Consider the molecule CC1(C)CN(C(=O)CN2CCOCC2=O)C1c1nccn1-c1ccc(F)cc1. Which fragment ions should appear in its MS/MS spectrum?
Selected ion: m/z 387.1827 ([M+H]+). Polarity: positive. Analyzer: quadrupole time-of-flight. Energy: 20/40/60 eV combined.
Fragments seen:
over 30%: 217.1142
5 to 30%: 387.1836,114.0557,136.0565,86.0603,109.0455
up to 5%: 142.0508
